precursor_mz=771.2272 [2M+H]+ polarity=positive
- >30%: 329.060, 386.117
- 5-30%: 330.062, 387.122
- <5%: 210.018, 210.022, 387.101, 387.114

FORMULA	C19H19N3O4S
FRAGMENTS	386.117 C19H20N3O4S+
SMILES	O=C1CCc2cc(S(=O)(=O)Nc3cccc(C(=O)NC4CC4)c3)ccc2N1
INSTRUMENT	Bruker timsTOF Pro 2
COLLISION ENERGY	20/40/60 eV combined
CCS	271.2
